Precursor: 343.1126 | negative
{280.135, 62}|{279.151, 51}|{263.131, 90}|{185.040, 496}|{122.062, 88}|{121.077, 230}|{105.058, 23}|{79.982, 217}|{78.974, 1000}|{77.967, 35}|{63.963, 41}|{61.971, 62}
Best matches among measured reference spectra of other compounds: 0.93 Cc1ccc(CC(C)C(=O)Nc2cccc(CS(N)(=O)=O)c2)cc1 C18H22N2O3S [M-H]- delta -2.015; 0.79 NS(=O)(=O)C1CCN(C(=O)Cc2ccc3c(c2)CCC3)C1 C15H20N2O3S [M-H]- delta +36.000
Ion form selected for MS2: [M-H]-
Identify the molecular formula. C18H20N2O3S
What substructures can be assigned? amide, sulfonamide, benzene ring
Proposed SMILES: NS(=O)(=O)Cc1cccc(NC(=O)CC2CCc3ccccc32)c1
Instrument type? Bruker timsTOF Pro 2
Collision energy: 40 eV
Collision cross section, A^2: 185.1
